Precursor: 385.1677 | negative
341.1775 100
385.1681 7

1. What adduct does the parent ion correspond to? [M-H]-
2. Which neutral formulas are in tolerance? C23H22N4O2 (+1.8 ppm), C10H27ClN10O2S (+5.7 ppm), C12H22N10O5 (-6.4 ppm), C16H27N4O5P (+7.9 ppm), C15H29ClF2N4OS (+8.1 ppm); 93 CHNOPSFCl formulas within 10 ppm
3. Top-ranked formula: C23H22N4O2
4. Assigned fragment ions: 341.1775 C22H21N4-
5. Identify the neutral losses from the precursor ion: CO2 (carbon dioxide) to 341.1775
6. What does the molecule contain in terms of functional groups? carboxylic acid, tertiary amine, nitrile, benzene ring, pyridine
7. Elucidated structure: CCN1CC(=Cc2cc(C#N)n(C)c2C)c2nc3ccccc3c(C(=O)O)c2C1
8. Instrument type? Bruker timsTOF Pro 2
9. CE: 20 eV
10. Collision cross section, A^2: 207.1
